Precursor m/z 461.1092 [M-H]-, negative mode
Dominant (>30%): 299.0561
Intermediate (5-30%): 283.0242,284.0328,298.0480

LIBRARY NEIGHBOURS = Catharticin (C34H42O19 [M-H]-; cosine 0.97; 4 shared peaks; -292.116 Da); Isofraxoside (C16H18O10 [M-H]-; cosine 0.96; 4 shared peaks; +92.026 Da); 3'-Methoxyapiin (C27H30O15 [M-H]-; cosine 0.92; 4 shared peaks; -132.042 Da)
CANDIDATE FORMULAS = C18H27ClN4O4S2 (+0.5 ppm), C22H22O11 (+0.6 ppm), C15H24FN8O2PS2 (-4.4 ppm); 191 CHNOPSFCl formulas within 5 ppm
FORMULA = C22H22O11
FRAGMENTS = 299.0561 C16H11O6-; 298.0480 C16H10O6-; 283.0242 C15H7O6-
CLASS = Phenylpropanoids and polyketides > Isoflavonoids
NP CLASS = Shikimates and Phenylpropanoids > Isoflavonoids
GROUPS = phenol; alcohol; methoxy; glycoside; benzene ring
SMILES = C1(O)C(Oc2cc3occ(-c4ccc(O)cc4)c(=O)c3c(O)c2OC)OC(CO)C(O)C1O
NAME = Tectoridin
MAIN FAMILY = Iridaceae
INSTRUMENT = Orbitrap ID-X
COLLISION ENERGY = NCE 30%
